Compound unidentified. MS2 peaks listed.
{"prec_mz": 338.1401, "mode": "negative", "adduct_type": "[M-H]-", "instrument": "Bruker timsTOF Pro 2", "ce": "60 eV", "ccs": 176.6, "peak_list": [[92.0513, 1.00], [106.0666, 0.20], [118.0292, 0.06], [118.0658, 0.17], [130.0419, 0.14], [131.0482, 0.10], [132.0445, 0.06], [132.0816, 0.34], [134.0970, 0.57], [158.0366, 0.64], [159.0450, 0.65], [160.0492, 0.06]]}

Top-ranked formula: C20H21NO4. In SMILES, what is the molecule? CC(Cc1ccc(NC(=O)Cc2ccc3c(c2)CCO3)cc1)C(=O)O.
